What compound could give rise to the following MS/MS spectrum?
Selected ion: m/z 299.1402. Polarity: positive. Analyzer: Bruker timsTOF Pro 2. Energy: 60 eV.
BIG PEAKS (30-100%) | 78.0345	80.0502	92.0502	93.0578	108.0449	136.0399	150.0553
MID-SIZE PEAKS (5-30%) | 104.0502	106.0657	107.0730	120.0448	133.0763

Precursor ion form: [M+H]+
Molecular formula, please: C17H18N2O3
Structure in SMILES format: Cc1ccc2c(c1)CN(Cc1ncccc1C(=O)O)CCO2
Library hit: 2-[(7-methyl-2,3,4,5-tetrahydro-1,4-benzoxazepin-4-yl)methyl]pyridine-3-carboxylic acid
